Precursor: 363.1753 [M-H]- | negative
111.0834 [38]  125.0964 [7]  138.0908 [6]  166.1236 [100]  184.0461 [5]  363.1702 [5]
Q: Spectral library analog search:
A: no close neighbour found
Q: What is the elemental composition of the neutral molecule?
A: C19H28N2O3S
Q: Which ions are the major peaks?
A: 166.1236 C10H16NO-; 138.0908 C8H12NO-; 125.0964 C8H13O-; 111.0834 C7H11O-
Q: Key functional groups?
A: amide; sulfone; aniline nitrogen; benzene ring; piperidine
Q: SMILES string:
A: CCS(=O)(=O)c1ccc(N2CCC(NC(=O)C3CCCC3)CC2)cc1
Q: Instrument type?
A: Bruker timsTOF Pro 2
Q: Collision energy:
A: 40 eV
Q: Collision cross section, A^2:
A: 199.5
